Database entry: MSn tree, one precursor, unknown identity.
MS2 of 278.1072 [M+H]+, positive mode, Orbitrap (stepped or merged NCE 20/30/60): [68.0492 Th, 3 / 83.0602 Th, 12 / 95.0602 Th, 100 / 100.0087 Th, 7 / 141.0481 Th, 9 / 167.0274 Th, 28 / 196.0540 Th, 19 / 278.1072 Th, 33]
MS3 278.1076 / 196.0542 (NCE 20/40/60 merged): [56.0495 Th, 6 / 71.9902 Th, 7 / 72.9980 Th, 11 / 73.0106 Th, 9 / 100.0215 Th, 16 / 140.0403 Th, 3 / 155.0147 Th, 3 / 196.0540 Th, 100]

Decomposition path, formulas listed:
C12H16N5OS+, minus C4H6N2 gives C8H10N3OS+
Question: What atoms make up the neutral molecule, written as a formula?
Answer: C12H15N5OS
Question: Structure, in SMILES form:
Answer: Cn1nccc1CNC(=O)c1cnc(NC2CC2)s1
